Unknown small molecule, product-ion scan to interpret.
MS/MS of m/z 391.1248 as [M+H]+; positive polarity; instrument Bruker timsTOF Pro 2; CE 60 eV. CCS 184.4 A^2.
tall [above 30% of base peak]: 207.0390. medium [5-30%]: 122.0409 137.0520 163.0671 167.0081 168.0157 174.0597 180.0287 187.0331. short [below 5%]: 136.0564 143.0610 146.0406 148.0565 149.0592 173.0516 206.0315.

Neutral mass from [M+H]+: 391.1248 - 1.0073 = 390.1175 Da.
Within 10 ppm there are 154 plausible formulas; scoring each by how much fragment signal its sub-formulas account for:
C15H20F2N4O4S +0.5 ppm, 100%
C16H24FN2O4PS -0.8 ppm, 100%
C17H24ClFN2O3S -1.3 ppm, 100%
C18H22N4O2S2 -2.3 ppm, 100%
C18H19FN4O3S +3.4 ppm, 100%
Candidates C18H19FN4O3S and C18H22N4O2S2 explain the spectrum equally; C18H19FN4O3S is correct (+3.4 ppm, RDBE 11).
Product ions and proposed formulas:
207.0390 C10H8FN2S+, loss of C8H12N2O3
136.0564 C8H7FN+, loss of C10H13N3O3S
122.0409 C7H5FN+, loss of C11H15N3O3S
Here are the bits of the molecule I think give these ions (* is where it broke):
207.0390 *Cc1csc(N(*)c2ccccc2F)n1
Identified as CC(=O)N(c1nc(Cn2c(C(C)(C)C)noc2=O)cs1)c1ccccc1F (molecular formula C18H19FN4O3S).
